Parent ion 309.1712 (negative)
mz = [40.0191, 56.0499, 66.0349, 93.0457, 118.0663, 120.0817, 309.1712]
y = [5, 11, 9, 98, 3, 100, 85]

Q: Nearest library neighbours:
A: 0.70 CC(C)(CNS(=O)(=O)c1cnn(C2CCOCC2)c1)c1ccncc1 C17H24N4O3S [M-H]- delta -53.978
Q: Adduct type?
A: [M-H]-
Q: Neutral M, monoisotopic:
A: 310.1794
Q: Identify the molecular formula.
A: C18H22N4O
Q: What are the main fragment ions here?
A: 120.0817 C8H10N-, 93.0457 C5H5N2-, 56.0499 C3H6N-
Q: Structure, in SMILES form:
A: Cc1ccc(NC(=O)N(C)C2CN(c3ccccn3)C2)cc1C
Q: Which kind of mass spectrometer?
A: Orbitrap ID-X, MSn scans merged into one pseudo-MS2
Q: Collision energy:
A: NCE 20/30/40/60 merged
